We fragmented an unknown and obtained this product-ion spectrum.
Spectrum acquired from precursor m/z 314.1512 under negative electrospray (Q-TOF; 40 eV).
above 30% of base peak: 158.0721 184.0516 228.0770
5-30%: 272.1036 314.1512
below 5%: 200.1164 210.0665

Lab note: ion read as [M-H]-, so M = 314.1512 + 1.0073 = 315.1585 Da.
Within 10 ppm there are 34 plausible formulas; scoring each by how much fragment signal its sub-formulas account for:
C17H21N3O3 +0.6 ppm, 100%
C13H25F3NO2P +3.1 ppm, 100%
C11H22N7O2P +3.9 ppm, 81%
C15H26NO4P -4.7 ppm, 99%
C13H17N9O +9.1 ppm, 99%
Candidates C17H21N3O3 and C13H25F3NO2P explain the spectrum equally; C17H21N3O3 is correct (+0.6 ppm, RDBE 9).
MS2 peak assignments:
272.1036 C14H14N3O3-, loss of propene (C3H6)
228.0770 C12H10N3O2-, loss of C5H10O
210.0665 C12H8N3O-, loss of C5H12O2
184.0516 C10H6N3O-, loss of C7H14O2
158.0721 C9H8N3-, loss of C8H12O3
Fragment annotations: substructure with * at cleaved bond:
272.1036 *n1nc(-c2ccccc2)cc1NC(=O)C1COCCO1
184.0516 *C(=O)Nc1cc(-c2ccccc2)nn1*
158.0721 *Nc1cc(-c2ccccc2)nn1*
Our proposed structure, CC(C)n1nc(-c2ccccc2)cc1NC(=O)C1COCCO1, matches the formula C17H21N3O3.
